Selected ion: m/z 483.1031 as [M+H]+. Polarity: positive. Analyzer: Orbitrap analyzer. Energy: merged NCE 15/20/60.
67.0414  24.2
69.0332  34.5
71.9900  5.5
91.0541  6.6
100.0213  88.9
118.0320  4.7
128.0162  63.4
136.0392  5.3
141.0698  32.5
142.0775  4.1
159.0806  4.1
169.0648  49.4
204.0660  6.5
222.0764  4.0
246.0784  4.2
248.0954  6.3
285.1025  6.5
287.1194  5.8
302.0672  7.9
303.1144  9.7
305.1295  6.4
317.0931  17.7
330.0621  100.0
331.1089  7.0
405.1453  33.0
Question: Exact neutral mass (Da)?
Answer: 482.0970
Question: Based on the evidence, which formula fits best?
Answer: C24H22N2O5S2
Question: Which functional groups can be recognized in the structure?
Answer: carboxylic acid; amide; lactam; phenol; thioether; benzene ring
Question: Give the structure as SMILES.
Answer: CC(=Cc1ccccc1)C=C1SC(=S)N(CCCC(=O)Nc2ccc(C(=O)O)c(O)c2)C1=O
